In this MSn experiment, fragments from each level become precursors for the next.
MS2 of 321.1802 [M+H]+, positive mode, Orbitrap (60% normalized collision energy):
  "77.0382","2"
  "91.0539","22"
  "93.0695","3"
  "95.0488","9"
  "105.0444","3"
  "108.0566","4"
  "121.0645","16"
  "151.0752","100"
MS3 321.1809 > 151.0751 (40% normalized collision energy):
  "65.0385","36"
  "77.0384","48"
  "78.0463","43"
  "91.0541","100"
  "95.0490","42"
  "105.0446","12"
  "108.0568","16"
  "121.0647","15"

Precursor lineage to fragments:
C17H25N2O4+ -(C8H14N2O2)-> C9H11O2+
Question: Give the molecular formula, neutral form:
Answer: C17H24N2O4
Question: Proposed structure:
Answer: COc1cc(CN2CCOC(C(=O)NC3CC3)C2)cc(OC)c1
